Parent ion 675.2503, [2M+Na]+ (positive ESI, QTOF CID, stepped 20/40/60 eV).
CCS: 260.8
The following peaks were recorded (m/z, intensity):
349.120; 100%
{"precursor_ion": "C30H44N4NaO8S2+", "formula": "C15H22N2O4S", "rdbe": "6", "groups": "amide; sulfone; methoxy; primary amine; benzene ring; pyrrolidine", "smiles": "COc1ccc(S(=O)(=O)CC(C)C(=O)N2CCC(N)C2)cc1", "name": "1-[(3R)-3-aminopyrrolidin-1-yl]-3-(4-methoxybenzenesulfonyl)-2-methylpropan-1-one"}
